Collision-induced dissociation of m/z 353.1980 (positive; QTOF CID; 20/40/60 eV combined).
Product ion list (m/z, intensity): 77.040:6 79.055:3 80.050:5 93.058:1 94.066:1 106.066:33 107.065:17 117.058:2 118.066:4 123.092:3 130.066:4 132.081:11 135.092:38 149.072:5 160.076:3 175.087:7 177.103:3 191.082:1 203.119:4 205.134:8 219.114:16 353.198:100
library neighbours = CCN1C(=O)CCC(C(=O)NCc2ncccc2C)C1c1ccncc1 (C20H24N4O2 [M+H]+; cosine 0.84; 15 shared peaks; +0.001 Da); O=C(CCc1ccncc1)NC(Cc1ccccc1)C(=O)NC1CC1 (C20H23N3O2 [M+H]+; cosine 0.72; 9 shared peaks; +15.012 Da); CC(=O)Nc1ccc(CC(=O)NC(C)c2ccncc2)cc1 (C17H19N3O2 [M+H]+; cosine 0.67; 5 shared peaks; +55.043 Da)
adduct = [M+H]+
candidate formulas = C20H24N4O2 (+2.3 ppm), C17H34ClO3P (-7.6 ppm), C18H34Cl2O2 (-8.1 ppm), C13H29N4O5P (+9.0 ppm); 40 CHNOPSFCl formulas within 10 ppm
formula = C20H24N4O2
smiles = CCN1C(=O)CCC(C(=O)NCc2ccc(C)nc2)C1c1ccncc1
